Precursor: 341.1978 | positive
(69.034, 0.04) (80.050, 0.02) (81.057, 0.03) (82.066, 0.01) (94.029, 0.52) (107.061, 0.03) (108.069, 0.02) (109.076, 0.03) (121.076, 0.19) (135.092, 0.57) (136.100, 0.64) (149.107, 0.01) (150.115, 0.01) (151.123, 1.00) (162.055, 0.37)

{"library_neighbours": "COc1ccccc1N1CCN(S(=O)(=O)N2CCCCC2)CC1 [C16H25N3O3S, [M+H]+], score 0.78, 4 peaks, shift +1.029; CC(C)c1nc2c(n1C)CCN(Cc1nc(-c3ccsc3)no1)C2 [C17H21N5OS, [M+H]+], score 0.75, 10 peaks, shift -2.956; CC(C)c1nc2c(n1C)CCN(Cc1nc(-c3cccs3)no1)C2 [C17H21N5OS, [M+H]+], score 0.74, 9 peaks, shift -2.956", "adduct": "[M+H]+", "formula": "C19H24N4O2", "smiles": "n1c2c(n(C)c1C(C)C)CCN(Cc1nc(-c3ccco3)oc1C)C2", "instrument": "Bruker timsTOF Pro 2", "collision_energy": "60 eV", "ccs": "176.3"}
